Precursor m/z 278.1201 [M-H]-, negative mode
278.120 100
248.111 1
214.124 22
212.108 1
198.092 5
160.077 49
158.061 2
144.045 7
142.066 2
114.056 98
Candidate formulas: C15H18FNO3 (+1.1 ppm), C12H19F2NO4 (-3.0 ppm), C15H21NO2S (-6.9 ppm), C10H21N3O4S (+7.5 ppm); 18 CHNOPSFCl formulas within 10 ppm
Give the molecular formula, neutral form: C15H18FNO3
Annotate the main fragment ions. 214.124 C14H16NO-, 160.077 C10H10NO-, 114.056 C5H8NO2-
Contained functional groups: carboxylic acid, amide, benzene ring, pyrrolidine, aryl fluoride
Output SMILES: CC(CC(=O)N1CCC(C(=O)O)C1)c1ccccc1F
Instrument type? Bruker timsTOF Pro 2
CE: 20 eV
CCS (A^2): 167.1
